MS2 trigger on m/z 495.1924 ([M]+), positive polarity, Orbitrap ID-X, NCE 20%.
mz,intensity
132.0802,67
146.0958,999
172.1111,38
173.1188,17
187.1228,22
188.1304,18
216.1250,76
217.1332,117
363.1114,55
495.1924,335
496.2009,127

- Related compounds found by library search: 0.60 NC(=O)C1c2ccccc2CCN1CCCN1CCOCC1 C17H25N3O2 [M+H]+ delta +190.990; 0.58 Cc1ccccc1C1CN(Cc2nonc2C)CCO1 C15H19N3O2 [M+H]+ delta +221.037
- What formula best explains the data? C25H29N5O4S
- Any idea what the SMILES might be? O=C(NCCCN1CCCc2ccccc21)c1nnc(-c2ccc(S(=O)(=O)N3CCCC3)cc2)o1
